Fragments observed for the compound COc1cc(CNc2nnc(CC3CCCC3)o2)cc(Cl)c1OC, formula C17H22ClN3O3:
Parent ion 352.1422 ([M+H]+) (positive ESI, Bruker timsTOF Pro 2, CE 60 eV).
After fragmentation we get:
141.011 999
185.037 993
77.039 749
120.021 647
107.049 397
92.026 342
169.005 260
140.003 212
135.044 164
79.055 144
105.034 122
170.013 82
